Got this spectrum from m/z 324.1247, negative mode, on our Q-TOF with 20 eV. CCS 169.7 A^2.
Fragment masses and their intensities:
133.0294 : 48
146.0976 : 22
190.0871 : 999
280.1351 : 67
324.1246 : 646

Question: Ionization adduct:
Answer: [M-H]-
Question: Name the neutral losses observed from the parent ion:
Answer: CO2 (carbon dioxide) to 280.1351
Question: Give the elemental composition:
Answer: C19H19NO4
Question: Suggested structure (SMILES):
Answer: C1(CC(=O)O)CCN(C(=O)Cc2ccc(O)cc2)c2ccccc21
Question: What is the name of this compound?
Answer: 2-{1-[2-(4-hydroxyphenyl)acetyl]-1,2,3,4-tetrahydroquinolin-4-yl}acetic acid
